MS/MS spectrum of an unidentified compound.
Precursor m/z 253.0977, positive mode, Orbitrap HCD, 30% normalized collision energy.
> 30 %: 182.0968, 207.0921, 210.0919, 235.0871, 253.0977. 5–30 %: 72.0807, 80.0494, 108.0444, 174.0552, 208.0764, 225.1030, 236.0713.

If [M+H]+ is correct, the neutral compound is 253.0977 - 1.0073 = 252.0904 Da.
Formula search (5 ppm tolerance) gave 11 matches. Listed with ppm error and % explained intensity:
C6H14FN6O2P +1.7 ppm, 100%
C15H12N2O2 +2.2 ppm, 100%
C7H16N4O4S +4.8 ppm, 91%
Candidate C15H12N2O2 preferred (+2.2 ppm, RDBE 11); candidates such as C6H14FN6O2P achieve the same coverage only with more heteroatom kinds.
The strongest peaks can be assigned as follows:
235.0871 C15H11N2O+, loss of water (H2O)
225.1030 C14H13N2O+, loss of carbon monoxide (CO)
210.0919 C14H12NO+, loss of isocyanic acid (CHNO)
207.0921 C14H11N2+, loss of CH2O2
182.0968 C13H12N+, loss of C2HNO2
The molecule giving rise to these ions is Cn1cccc1C=C1C(=O)NC(=O)c2ccccc21 (C15H12N2O2).
